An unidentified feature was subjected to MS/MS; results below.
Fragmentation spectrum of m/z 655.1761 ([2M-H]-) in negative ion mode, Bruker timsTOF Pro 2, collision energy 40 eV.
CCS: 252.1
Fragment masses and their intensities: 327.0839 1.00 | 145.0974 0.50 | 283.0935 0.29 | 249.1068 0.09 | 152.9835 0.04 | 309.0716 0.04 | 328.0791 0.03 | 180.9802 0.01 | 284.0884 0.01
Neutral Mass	328.0915
Fragments	327.0839 C14H19N2O3S2-; 249.1068 C13H17N2OS-; 152.9835 C7H5S2-; 145.0974 C6H13N2O2-
Formula	C14H20N2O3S2
Rdbe	6
Smiles	CN(C)CCN(CC(=O)O)C(=O)C1SCCc2sccc21
